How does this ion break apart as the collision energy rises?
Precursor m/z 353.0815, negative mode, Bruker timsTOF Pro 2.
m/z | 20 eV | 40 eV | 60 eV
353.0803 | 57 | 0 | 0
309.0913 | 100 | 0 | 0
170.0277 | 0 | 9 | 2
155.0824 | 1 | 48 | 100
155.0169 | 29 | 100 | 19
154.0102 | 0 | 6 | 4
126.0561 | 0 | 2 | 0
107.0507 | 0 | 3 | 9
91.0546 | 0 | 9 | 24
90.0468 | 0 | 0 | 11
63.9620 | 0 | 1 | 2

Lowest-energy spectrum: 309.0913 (C14H17N2O4S-) on top. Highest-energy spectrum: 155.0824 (C7H11N2O2-) on top.
Question: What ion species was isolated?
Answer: [M-H]-
Question: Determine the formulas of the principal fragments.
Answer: 309.0913 C14H17N2O4S-; 155.0824 C7H11N2O2-; 155.0169 C7H7O2S-; 91.0546 C7H7-; 90.0468 C7H6-
Question: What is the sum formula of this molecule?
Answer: C15H18N2O6S
Question: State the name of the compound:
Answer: rac-4-{[(4aR,8aR)-3-oxo-octahydro-2H-pyrido[4,3-b][1,4]oxazin-6-yl]sulfonyl}-2-methylbenzoic acid
Question: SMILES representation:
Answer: Cc1cc(S(=O)(=O)N2CCC3OCC(=O)NC3C2)ccc1C(=O)O
